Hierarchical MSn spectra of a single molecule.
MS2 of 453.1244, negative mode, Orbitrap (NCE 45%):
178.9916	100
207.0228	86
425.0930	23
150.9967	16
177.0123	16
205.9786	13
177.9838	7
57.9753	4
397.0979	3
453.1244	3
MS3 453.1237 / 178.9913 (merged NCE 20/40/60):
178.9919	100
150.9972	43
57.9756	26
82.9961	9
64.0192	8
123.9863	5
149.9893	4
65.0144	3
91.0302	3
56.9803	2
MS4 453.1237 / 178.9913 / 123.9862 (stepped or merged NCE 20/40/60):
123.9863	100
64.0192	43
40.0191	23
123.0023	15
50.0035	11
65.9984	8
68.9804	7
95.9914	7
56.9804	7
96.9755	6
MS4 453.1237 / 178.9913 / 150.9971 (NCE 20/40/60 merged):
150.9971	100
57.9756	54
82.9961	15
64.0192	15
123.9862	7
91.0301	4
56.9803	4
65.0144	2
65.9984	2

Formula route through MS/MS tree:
C22H21N4O5S-, minus C15H18N2O3 gives C7H3N2O2S-, minus C2HNO gives C5H2NOS-
C22H21N4O5S-, minus C15H18N2O3 gives C7H3N2O2S-, minus CO gives C6H3N2OS-
adduct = [M-H]-
formula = C22H22N4O5S
smiles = Cn1ccc(C(=O)N2CCCCC2C(=O)Nc2nc3cc4c(cc3s2)OCCO4)cc1=O
